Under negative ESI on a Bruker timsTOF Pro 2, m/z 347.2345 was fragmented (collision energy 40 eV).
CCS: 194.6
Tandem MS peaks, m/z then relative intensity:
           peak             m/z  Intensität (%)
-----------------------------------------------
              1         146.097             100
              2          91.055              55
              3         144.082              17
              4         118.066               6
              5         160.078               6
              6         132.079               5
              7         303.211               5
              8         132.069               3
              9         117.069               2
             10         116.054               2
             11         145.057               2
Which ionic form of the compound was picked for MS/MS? [M-H]-. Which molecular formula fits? C20H32N2O3. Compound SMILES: Cc1ccc(CN(CCO)C(=O)NCC2CCOC2C(C)(C)C)cc1.
